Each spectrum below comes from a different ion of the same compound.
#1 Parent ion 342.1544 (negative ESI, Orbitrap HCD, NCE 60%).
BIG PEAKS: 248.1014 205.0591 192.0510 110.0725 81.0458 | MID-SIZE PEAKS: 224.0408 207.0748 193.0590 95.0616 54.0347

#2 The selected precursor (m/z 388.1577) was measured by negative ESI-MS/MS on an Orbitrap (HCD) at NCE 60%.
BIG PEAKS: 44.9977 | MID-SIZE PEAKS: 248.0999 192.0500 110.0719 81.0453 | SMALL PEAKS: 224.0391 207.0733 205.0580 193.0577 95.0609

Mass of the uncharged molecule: 343.1617 from 342.1544 as [M-H]-, 343.1595 from 388.1577 as [M+HCOO]-.
- what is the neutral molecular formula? C18H19F2N5
- MS2 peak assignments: from the [M+HCOO]- precursor, 248.0999 C13H12F2N3-; 192.0500 C10H6F2N2-; 110.0719 C5H8N3-; 81.0453 C4H5N2-
- Structure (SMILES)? Cc1cn[nH]c1CNC1CCc2nc(-c3ccc(F)cc3F)cn2C1
